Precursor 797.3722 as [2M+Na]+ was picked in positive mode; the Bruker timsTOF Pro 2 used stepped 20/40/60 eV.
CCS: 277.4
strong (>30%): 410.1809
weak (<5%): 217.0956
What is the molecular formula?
C19H25N5O4
Structural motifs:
amide, methoxy, urea, benzene ring, pyrazole
Report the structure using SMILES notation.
c1ccc(OC)cc1C(=O)NCCNC(=O)Nc1cnn(CC2CCCO2)c1
